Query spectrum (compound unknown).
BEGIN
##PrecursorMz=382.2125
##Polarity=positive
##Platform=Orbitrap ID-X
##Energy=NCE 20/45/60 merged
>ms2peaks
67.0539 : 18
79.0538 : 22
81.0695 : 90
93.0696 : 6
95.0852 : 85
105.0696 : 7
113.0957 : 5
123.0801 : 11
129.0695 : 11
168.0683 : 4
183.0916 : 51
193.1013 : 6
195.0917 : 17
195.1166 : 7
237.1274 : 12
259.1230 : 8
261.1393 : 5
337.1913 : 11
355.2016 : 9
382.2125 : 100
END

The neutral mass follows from [M+H]+ as 382.2125 - 1.0073 = 381.2052 Da.
Against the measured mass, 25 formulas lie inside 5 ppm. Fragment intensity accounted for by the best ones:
C22H27N3O3 0.0 ppm, 98%
C16H28N7O2P +2.7 ppm, 91%
C15H24FN9O2 +4.0 ppm, 89%
C22H27N3O3 is favoured by the fragmentation data (0.0 ppm; RDBE 11).
My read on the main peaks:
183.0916 C12H11N2+, loss of C10H17NO3
95.0852 C7H11+, loss of C15H17N3O3
81.0695 C6H9+, loss of C16H19N3O3
79.0538 C6H7+, loss of C16H21N3O3
67.0539 C5H7+, loss of C17H21N3O3
What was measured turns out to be COC(=O)CC1CCC(c2ccc(-c3nc(C(N)=O)c(C)nc3C)cc2)CC1, i.e. C22H27N3O3.
